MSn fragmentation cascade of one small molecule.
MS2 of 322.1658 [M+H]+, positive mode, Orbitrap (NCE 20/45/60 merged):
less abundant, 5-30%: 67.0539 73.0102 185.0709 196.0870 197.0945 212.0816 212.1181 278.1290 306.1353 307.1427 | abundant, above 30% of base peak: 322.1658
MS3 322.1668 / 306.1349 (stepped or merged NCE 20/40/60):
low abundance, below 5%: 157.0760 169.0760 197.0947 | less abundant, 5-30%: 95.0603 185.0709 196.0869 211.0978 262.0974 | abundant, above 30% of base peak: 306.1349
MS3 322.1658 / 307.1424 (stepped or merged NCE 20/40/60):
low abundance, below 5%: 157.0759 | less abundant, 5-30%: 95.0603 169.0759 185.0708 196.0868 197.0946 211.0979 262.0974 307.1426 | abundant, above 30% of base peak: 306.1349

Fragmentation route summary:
C18H20N5O+, minus CH4 gives C17H16N5O+
C18H20N5O+, minus CH3 gives C17H17N5O+
Formula: C18H19N5O
Smiles: Cc1ccc(Oc2ccc(Nc3cc(C(C)C)ncn3)cc2)nn1
